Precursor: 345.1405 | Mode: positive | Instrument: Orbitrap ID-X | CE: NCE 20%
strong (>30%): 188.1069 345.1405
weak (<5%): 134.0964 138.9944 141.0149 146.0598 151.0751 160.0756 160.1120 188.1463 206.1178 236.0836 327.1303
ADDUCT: [M+H]+
FORMULA: C19H18F2N2O2
FRAGMENTS: 327.1303 C19H17F2N2O+; 188.1069 C12H14NO+; 146.0598 C9H8NO+
NEUTRAL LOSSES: H2O (water) to 327.1303
GROUPS: amide, lactam, benzene ring, aryl fluoride
SMILES: C1CN(c2ccc(C)c(C)c2)C(=O)C1NC(=O)c1cc(F)cc(F)c1
